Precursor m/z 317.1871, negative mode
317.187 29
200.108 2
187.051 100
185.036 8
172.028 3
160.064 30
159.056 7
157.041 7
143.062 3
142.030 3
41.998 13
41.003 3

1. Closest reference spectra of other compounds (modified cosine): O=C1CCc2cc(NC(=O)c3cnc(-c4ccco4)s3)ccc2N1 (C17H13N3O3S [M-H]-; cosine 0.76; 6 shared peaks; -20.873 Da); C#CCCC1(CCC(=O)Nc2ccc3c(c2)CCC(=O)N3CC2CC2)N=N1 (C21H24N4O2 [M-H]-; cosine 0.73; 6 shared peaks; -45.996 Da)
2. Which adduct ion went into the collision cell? [M-H]-
3. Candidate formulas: C18H26N2O3 (+0.1 ppm), C13H26F4N2O2 (+4.2 ppm), C11H23FN8O2 (+5.0 ppm); 9 CHNOPSFCl formulas within 5 ppm
4. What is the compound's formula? C18H26N2O3
5. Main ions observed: 187.051 C10H7N2O2-, 160.064 C9H8N2O-, 41.998 CNO-
6. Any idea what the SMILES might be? COCCN1C(=O)CCc2cc(NC(=O)CC(C)(C)C)ccc21
7. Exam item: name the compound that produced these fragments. N-[1-(2-METHOXYETHYL)-2-OXO-1,2,3,4-TETRAHYDROQUINOLIN-6-YL]-3,3-DIMETHYLBUTANAMIDE
8. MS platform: Orbitrap ID-X, MSn scans merged into one pseudo-MS2
9. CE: stepped or merged NCE 20/40/60
